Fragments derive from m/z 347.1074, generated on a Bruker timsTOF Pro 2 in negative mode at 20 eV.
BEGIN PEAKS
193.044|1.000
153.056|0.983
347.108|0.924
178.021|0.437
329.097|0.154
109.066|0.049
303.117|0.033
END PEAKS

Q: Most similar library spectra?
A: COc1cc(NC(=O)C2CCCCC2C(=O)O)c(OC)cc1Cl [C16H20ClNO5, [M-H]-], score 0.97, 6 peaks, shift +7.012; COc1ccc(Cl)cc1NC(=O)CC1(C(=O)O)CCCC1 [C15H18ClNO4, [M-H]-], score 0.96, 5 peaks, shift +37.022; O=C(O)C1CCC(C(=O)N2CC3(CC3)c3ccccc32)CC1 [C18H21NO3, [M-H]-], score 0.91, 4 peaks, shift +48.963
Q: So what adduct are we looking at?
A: [M-H]-
Q: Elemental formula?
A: C17H20N2O4S
Q: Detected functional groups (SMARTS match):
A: carboxylic acid, amide, methoxy, benzene ring, thiazole
Q: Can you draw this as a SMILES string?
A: COc1cc2nc(C)sc2cc1NC(=O)CC1(C(=O)O)CCCC1
Q: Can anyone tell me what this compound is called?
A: 1-{[(5-methoxy-2-methyl-1,3-benzothiazol-6-yl)carbamoyl]methyl}cyclopentane-1-carboxylic acid
